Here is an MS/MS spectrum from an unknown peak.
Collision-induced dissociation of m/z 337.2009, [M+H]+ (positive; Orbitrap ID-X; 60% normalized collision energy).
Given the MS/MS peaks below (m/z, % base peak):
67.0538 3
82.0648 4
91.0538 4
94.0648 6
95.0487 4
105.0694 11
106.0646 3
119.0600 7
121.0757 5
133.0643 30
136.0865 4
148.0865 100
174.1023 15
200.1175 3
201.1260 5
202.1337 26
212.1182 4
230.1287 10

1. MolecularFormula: C20H24N4O
2. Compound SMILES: Cc1cccc(NC(=O)C2CCN(c3ccc(C4CC4)nn3)CC2)c1
